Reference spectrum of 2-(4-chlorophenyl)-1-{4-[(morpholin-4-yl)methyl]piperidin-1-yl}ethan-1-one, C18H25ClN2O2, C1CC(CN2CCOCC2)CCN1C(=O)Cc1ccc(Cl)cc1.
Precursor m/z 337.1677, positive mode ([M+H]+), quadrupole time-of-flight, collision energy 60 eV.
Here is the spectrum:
    69.0702	3 <C5H9+>
    89.0394	6 <C7H5+>
    98.0971	100 <C6H12N+>
    99.0006	3
    125.0160	55 <C7H6Cl+>
CCS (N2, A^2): 173.2
